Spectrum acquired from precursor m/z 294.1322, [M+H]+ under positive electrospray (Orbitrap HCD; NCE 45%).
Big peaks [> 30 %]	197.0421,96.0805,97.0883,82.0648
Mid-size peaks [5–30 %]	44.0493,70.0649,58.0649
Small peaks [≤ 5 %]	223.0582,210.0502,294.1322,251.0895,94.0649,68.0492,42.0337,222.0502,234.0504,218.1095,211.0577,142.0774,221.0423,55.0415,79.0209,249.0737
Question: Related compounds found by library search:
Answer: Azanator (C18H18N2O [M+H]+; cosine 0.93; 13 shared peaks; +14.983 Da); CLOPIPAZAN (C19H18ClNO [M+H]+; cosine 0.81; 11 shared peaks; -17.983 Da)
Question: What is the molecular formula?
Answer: C19H19NS
Question: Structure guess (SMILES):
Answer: CN1CCC(=C2c3ccccc3Sc3ccccc32)CC1
Question: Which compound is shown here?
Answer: pimethixene
